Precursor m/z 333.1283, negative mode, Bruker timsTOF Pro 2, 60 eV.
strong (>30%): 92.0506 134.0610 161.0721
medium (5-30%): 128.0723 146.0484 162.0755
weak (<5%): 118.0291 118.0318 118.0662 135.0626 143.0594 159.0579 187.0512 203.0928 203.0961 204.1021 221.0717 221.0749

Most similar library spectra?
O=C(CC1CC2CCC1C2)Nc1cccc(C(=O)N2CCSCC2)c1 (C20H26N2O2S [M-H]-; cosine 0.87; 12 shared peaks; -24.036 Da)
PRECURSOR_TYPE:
[M-H]-
Possible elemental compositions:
C25H18O (-0.6 ppm), C8H24FN6O3PS (+1.1 ppm), C17H22N2O3S (+1.4 ppm); 61 CHNOPSFCl formulas within 10 ppm
What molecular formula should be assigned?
C17H22N2O3S
Structure, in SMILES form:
c1(NC(=O)C2CCOCC2)cccc(C(=O)N2CCSCC2)c1
